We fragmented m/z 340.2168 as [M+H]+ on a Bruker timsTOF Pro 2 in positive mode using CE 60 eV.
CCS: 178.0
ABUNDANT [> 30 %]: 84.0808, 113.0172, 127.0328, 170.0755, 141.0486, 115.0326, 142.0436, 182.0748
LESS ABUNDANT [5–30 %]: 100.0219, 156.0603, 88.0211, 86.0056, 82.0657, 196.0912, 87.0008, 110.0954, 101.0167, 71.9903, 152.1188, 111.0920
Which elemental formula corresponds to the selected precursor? C16H30N5OS+. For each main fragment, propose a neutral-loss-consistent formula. 182.0748 C8H12N3S+; 170.0755 C7H12N3S+; 142.0436 C5H8N3S+; 141.0486 C6H9N2S+; 127.0328 C5H7N2S+; 115.0326 C4H7N2S+; 113.0172 C4H5N2S+; 84.0808 C5H10N+. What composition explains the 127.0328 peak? C5H7N2S+. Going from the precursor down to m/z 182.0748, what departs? C8H18N2O. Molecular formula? C16H29N5OS. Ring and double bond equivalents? 5. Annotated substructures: amide, tertiary amine. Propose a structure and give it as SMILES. CCc1nsc(N2CCCN(C(C)C(=O)NC(C)(C)C)CC2)n1.
